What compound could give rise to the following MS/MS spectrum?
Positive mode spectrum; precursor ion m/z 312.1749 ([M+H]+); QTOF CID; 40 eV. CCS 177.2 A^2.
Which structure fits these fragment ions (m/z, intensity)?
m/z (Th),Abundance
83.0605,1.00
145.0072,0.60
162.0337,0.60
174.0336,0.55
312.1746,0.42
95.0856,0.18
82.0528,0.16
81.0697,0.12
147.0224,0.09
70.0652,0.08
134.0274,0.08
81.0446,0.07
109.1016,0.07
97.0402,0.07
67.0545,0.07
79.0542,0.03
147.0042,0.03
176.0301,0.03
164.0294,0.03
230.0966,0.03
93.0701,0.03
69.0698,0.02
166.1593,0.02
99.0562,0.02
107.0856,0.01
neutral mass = 311.1667
fragments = 147.0224 C4H7N2O2S+; 145.0072 C4H5N2O2S+; 134.0274 C4H8NO2S+; 95.0856 C7H11+; 83.0605 C4H7N2+; 82.0528 C4H6N2+; 81.0697 C6H9+; 70.0652 C4H8N+
formula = C15H25N3O2S
groups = sulfonamide; pyrrolidine; pyrazole
smiles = Cn1nccc1S(=O)(=O)N1CCCC1CC1CCCCC1
name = 5-{[2-(cyclohexylmethyl)pyrrolidin-1-yl]sulfonyl}-1-methyl-1H-pyrazole
